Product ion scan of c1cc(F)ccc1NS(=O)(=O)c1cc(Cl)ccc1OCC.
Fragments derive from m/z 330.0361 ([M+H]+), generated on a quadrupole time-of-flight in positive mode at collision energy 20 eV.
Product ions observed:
Big peaks (30-100%)	111.0483 174.9618
Mid-size peaks (5-30%)	110.0404 126.0353 174.0024
Small peaks (0-5%)	146.9672
CCS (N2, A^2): 167.3
